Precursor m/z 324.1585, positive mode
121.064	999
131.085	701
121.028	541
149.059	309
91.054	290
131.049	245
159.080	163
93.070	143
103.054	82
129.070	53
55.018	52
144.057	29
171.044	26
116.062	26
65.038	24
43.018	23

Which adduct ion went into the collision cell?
[M+H]+
Monoisotopic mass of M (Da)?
323.1521
Which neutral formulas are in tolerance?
C18H23F2NS (-2.2 ppm), C20H21NO3 (-2.8 ppm), C13H26FN3OS2 (+3.4 ppm), C10H22ClF4N5 (+3.8 ppm), C14H26ClNO5 (+3.9 ppm); 19 CHNOPSFCl formulas within 5 ppm
Top-ranked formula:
C20H21NO3
Deduced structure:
O(CC)c1ccccc1C(=O)NC(C)Cc1cc2ccccc2o1
Which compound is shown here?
N-[1-(1-benzofuran-2-yl)propan-2-yl]-2-ethoxybenzamide
Instrument:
Orbitrap ID-X
Energy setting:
NCE 60%
